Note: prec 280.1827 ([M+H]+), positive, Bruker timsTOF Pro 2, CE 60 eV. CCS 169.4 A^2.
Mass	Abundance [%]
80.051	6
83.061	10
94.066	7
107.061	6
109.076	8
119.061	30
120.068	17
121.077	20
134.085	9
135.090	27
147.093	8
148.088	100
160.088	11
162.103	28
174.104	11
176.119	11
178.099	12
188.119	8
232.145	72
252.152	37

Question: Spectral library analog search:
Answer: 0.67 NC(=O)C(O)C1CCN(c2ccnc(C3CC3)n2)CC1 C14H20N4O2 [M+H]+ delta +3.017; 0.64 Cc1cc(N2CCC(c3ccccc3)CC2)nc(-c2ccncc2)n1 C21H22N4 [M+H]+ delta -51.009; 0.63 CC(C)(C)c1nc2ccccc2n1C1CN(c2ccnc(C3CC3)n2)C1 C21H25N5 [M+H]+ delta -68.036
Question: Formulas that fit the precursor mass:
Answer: C15H22FN3O (+2.6 ppm), C15H25N3S (-5.4 ppm), C18H21N3 (+6.7 ppm); 10 CHNOPSFCl formulas within 10 ppm
Question: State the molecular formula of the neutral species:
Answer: C15H22FN3O
Question: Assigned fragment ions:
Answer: 252.152 C13H19FN3O+; 232.145 C13H18N3O+; 178.099 C9H12N3O+; 121.077 C7H9N2+; 120.068 C7H8N2+
Question: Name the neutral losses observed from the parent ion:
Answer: C2H4 (ethylene) to 252.152
Question: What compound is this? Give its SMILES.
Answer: Cc1cc(N2CCOC(CCF)C2)nc(C2CCC2)n1
